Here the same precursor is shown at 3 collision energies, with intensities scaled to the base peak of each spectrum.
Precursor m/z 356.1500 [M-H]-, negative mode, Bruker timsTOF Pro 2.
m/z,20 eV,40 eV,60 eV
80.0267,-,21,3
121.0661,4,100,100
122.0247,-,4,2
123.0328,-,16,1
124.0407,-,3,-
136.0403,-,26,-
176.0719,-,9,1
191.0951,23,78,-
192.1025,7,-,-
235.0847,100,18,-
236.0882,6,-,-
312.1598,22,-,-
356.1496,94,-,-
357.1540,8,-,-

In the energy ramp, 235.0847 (C12H13NO4-) starts as the base peak and 121.0661 (C8H9O-) ends as it.
1. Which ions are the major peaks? 312.1598 C19H22NO3-, 235.0847 C12H13NO4-, 191.0951 C11H13NO2-, 136.0403 C7H6NO2-, 123.0328 C6H5NO2-, 121.0661 C8H9O-, 80.0267 C5H4O-
2. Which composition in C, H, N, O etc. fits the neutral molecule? C20H23NO5
3. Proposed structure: Cc1ccc(OCc2ccc(C(=O)N3CCCC(C(=O)O)C3)o2)c(C)c1
